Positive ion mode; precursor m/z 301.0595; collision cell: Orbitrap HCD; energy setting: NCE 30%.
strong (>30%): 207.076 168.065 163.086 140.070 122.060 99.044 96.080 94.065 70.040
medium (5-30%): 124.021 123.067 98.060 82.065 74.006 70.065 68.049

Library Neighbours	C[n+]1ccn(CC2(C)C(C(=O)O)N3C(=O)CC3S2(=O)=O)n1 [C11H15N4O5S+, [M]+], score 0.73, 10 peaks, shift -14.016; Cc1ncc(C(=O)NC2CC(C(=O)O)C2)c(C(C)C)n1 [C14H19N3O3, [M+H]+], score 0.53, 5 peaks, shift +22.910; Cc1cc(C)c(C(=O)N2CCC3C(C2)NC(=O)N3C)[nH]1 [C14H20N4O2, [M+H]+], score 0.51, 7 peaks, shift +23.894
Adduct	[M+H]+
Formula	C10H12N4O5S
Fragments	168.065 C8H10NO3+; 140.070 C7H10NO2+; 122.060 C7H8NO+; 99.044 C5H7O2+; 70.040 C2H4N3+; 68.049 C4H6N+
Class	Organic acids and derivatives > Carboxylic acids and derivatives > Amino acids, peptides, and analogues
Smiles	CC1(Cn2ccnn2)C(C(=O)O)N2C(=O)CC2S1(=O)=O
Name	Tazobactam
